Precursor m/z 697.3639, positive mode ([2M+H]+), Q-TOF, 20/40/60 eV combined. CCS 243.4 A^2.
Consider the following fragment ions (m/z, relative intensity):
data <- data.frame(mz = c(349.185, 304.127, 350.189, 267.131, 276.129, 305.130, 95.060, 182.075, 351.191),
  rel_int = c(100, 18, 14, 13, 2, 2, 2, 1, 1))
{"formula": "C15H23F3N4O2", "smiles": "CN(C)C(C(=O)N1CCC(CO)(C(F)(F)F)CC1)c1cncn1C"}
